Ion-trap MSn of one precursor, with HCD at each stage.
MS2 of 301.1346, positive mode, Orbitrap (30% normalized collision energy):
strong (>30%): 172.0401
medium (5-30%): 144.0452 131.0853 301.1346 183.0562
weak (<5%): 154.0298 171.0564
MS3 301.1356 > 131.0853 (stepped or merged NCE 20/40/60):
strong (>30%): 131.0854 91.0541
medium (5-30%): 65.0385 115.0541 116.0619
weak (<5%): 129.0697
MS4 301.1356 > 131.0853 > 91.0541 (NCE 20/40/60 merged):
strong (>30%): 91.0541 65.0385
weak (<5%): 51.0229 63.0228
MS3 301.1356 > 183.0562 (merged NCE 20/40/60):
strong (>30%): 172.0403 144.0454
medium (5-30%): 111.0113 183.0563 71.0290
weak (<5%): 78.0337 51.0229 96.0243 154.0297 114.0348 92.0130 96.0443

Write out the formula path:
C17H18FN2O2+ -(C7H7FN2O2)-> C10H11+ -(C3H4)-> C7H7+
C17H18FN2O2+ -(C9H10)-> C8H8FN2O2+
- What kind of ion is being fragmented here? [M+H]+
- Determine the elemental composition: C17H17FN2O2
- Putative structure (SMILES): COc1cnc(C(=O)N2CCC(c3ccccc3)C2)c(F)c1
